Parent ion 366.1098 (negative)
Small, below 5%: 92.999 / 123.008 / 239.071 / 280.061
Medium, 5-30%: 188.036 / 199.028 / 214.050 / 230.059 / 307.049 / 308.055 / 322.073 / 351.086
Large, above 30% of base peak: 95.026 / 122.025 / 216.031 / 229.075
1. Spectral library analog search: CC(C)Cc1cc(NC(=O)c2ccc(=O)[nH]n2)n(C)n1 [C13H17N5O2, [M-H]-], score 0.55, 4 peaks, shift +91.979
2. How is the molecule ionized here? [M-H]-
3. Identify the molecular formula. C19H17N3O5
4. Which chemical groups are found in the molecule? amide, methoxy, benzene ring
5. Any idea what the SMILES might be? COc1ccc(Oc2cc(NC(=O)c3ccc(=O)[nH]n3)ccc2OC)cc1
6. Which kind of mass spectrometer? Bruker timsTOF Pro 2
7. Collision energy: 40 eV
8. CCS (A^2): 201.1
